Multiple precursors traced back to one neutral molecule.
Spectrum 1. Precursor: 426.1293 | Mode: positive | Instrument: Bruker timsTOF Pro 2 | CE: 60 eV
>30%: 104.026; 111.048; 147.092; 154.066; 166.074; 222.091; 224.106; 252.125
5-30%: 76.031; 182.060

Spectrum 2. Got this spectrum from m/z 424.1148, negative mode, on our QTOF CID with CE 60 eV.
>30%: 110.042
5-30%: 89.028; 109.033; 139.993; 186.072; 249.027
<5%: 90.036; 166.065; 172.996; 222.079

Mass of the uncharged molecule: 425.1220 from 426.1293 as [M+H]+; 425.1221 from 424.1148 as [M-H]-.
Formula: C22H20FN3O3S
Fragments: from the [M-H]- precursor, 249.027 C12H8FNO2S-, 110.042 C6H5FN-, 89.028 C6H3N-
Smiles: O=C(c1cccc(S(=O)(=O)Nc2ccccc2F)c1)N1CCCC1c1cccnc1
